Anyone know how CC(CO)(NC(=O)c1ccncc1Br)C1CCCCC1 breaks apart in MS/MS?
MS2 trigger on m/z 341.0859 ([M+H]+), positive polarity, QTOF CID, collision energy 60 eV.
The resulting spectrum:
78.0342/25 C5H4N+
79.0422/62 C5H5N+
94.0530/7 C5H6N2+
155.9448/6 C5H3BrN+
157.9604/100 C5H5BrN+
172.9714/13 C5H6BrN2+
200.9656/28 C6H6BrN2O+
